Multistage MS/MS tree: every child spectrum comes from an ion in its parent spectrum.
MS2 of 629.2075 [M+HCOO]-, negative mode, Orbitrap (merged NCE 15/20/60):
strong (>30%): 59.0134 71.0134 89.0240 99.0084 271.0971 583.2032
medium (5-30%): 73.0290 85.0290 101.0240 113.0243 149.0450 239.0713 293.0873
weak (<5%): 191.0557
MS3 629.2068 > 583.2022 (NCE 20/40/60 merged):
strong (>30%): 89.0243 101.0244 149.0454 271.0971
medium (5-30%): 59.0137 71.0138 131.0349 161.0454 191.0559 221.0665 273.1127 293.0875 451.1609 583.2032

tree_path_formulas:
C28H37O16- -(CH2O2)-> C27H35O14-
Q: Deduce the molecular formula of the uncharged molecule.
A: C27H36O14
Q: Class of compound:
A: Benzopyrans
Q: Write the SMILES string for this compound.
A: COc1c2c(cc3oc(C)cc(=O)c13)OC(C(C)(C)OC1OC(COC3OCC(O)(CO)C3O)C(O)C(O)C1O)C2
